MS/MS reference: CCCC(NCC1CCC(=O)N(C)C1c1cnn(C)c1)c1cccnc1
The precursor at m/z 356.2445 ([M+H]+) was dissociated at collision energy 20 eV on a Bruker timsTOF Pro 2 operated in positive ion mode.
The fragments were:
134.097,12.9
163.123,100.0
194.129,17.0
206.129,4.0
356.245,4.7
Ion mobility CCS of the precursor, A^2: 187.4
